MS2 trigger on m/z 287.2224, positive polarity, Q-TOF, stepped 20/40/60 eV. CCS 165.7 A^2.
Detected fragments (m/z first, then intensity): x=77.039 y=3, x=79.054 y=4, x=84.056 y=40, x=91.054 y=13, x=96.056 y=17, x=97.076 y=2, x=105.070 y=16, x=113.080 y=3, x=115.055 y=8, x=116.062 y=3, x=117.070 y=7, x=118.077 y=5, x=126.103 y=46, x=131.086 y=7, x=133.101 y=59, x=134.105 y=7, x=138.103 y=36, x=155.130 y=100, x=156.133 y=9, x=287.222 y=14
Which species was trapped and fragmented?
[M+H]+
What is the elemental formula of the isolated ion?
C17H27N4+
What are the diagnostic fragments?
91.054 = benzyl/tropylium
From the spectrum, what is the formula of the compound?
C17H26N4
What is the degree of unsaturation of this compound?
7
Which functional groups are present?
secondary amine; benzene ring
Tentative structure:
CCCn1c(C)nnc1CNC(C)c1cccc(C)c1C
Identified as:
[1-(2,3-dimethylphenyl)ethyl][(5-methyl-4-propyl-4H-1,2,4-triazol-3-yl)methyl]amine
